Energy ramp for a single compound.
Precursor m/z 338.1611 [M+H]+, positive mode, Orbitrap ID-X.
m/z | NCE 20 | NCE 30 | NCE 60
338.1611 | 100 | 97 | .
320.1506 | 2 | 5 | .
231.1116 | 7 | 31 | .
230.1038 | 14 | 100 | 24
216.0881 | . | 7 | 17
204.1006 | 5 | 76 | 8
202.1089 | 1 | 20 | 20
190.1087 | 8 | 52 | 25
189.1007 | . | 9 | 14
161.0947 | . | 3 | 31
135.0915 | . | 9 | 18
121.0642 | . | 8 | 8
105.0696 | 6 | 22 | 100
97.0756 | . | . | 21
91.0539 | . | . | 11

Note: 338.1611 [C18H20N5O2+] is the top peak at low CE, replaced by 105.0696 [C8H9+] once the energy is high.
FRAGMENTS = 230.1038 C11H12N5O+; 216.0881 C10H10N5O+; 202.1089 C10H12N5+; 190.1087 C9H12N5+; 189.1007 C9H11N5+; 105.0696 C8H9+; 97.0756 C5H9N2+; 91.0539 C7H7+
FORMULA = C18H19N5O2
SMILES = Cc1cc(C)n(-c2cc(NC(=O)COc3ccccc3C)ncn2)n1
